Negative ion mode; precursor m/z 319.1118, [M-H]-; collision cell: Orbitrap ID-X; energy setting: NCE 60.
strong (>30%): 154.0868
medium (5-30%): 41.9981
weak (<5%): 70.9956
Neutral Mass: 320.1195
Candidate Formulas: C14H22F2N2S2 (-0.5 ppm), C16H20N2O3S (-1.2 ppm), C8H22ClFN6O2S (-2.1 ppm), C16H23ClF2S (+4.3 ppm); 31 CHNOPSFCl formulas within 5 ppm
Formula: C16H20N2O3S
Precursor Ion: C16H19N2O3S-
Fragments: 154.0868 C8H12NO2-; 41.9981 CNO-
Smiles: s1cc(CC(=O)NC2C3CCC(C3)C2C(=O)O)nc1C1CC1
